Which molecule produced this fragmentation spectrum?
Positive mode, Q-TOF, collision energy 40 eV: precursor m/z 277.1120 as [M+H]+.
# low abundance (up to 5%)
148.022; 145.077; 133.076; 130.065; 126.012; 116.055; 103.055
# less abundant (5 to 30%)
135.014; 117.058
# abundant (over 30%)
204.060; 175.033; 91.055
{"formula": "C13H16N4OS", "smiles": "CCNC(=O)CNc1nnc(Cc2ccccc2)s1"}
